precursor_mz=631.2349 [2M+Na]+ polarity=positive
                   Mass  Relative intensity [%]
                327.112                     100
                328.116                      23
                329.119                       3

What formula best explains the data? C16H17FN2O3. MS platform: Bruker timsTOF Pro 2. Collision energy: 40 eV. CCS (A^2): 231.8.
